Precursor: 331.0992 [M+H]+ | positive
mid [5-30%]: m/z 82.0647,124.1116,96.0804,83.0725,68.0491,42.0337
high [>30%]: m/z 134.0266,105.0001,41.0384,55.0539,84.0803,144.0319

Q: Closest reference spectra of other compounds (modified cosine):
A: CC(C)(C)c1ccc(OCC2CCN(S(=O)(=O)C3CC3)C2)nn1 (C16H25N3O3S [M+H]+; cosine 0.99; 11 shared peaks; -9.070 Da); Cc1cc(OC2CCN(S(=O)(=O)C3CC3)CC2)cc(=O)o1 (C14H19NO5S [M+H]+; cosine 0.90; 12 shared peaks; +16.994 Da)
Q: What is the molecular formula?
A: C13H19ClN4O2S
Q: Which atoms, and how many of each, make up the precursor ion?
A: C13H20ClN4O2S+
Q: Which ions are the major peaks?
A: 144.0319 C5H7ClN3+; 134.0266 C4H8NO2S+; 105.0001 C3H5O2S+; 96.0804 C6H10N+; 84.0803 C5H10N+; 82.0647 C5H8N+; 55.0539 C4H7+; 41.0384 C3H5+
Q: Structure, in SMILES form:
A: N(C)(c1ncc(Cl)cn1)C1CCN(S(=O)(=O)C2CC2)CC1
Q: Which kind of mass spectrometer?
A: Orbitrap ID-X
Q: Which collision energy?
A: 60% (normalized)
